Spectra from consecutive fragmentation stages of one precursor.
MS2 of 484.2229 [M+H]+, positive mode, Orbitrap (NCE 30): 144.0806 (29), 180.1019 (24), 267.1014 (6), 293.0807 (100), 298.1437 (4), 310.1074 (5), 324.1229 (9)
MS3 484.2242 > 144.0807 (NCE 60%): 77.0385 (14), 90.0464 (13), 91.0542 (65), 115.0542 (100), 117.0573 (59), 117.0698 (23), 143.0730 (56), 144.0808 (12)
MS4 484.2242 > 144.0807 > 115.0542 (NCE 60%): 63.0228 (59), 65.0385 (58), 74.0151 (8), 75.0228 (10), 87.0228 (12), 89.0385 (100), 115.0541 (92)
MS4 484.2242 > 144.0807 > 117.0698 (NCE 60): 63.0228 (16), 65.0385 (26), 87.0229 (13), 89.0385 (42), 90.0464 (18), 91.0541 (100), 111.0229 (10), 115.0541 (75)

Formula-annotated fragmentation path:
C29H30N3O4+ -(C19H20N2O4)-> C10H10N+ -(CH3N)-> C9H7+
C29H30N3O4+ -(C19H20N2O4)-> C10H10N+ -(CHN)-> C9H9+
So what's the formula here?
C29H29N3O4
Chemical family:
Isoquinolones and derivatives
Resolved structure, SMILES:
COc1ccc(C2C(C(=O)NCCc3c[nH]c4ccccc34)c3ccccc3C(=O)N2C)cc1OC
